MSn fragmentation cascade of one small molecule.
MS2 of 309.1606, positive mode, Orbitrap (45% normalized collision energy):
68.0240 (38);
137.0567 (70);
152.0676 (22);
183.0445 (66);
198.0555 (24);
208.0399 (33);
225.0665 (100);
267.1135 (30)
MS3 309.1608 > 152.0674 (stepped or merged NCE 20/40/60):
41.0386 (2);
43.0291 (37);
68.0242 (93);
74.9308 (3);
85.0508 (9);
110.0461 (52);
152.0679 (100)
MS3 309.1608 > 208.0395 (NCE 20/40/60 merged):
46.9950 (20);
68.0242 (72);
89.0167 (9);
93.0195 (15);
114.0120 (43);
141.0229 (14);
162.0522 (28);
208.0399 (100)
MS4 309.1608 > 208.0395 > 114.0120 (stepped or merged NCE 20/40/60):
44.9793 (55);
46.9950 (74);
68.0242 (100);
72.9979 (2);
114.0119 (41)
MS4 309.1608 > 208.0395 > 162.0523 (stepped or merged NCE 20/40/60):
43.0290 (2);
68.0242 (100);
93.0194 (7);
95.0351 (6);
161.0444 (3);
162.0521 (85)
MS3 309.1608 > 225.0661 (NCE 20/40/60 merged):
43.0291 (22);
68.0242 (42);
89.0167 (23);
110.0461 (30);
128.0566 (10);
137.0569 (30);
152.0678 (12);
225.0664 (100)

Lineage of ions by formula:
C12H21N8S+ -(C6H15N)-> C6H6N7S+ -(C3H2N4)-> C3H4N3S+
C12H21N8S+ -(C6H15N)-> C6H6N7S+ -(CH2S)-> C5H4N7+
C12H21N8S+ -(C6H12)-> C6H9N8S+
Precursor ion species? [M+H]+. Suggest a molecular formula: C12H20N8S. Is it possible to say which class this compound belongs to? Aminotriazines. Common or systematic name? 6-[3-(METHYLSULFANYL)-1H-1,2,4-TRIAZOL-1-YL]-N2,N4-BIS(PROPAN-2-YL)-1,3,5-TRIAZINE-2,4-DIAMINE. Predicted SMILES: CSc1ncn(-c2nc(NC(C)C)nc(NC(C)C)n2)n1.
